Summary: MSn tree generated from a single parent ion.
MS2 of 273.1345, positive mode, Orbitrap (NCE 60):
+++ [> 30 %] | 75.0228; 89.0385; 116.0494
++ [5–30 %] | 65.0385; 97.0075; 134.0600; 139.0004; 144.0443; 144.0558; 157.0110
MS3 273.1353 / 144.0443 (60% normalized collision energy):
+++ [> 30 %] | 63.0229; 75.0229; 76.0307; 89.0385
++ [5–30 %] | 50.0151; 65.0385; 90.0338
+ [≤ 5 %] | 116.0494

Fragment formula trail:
C14H17N4O2+, minus C5H11N3O gives C9H6NO+
1. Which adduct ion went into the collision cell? [M+H]+
2. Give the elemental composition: C14H16N4O2
3. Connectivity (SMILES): COC1CCN(C(=O)c2cccc(-n3ccnn3)c2)C1
